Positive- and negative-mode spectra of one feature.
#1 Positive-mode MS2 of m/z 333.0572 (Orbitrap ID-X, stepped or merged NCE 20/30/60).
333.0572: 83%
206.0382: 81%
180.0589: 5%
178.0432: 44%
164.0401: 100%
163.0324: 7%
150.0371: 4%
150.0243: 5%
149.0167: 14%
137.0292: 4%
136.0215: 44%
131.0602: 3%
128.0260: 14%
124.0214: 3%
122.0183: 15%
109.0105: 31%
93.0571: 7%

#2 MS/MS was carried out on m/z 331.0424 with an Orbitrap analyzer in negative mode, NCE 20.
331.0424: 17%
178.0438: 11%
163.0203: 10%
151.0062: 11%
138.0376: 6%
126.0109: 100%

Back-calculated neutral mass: 332.0499 from 333.0572 as [M+H]+, 332.0497 from 331.0424 as [M-H]-.
formula	C15H13ClN4OS
fragments	from the [M+H]+ precursor, 206.0382 C9H8N3OS+; 178.0432 C8H8N3S+; 164.0401 C8H8N2S+; 149.0167 C7H5N2S+; 128.0260 C6H7ClN+
smiles	n1(C)c(=NNC(=O)Nc2ccc(Cl)cc2)sc2ccccc21
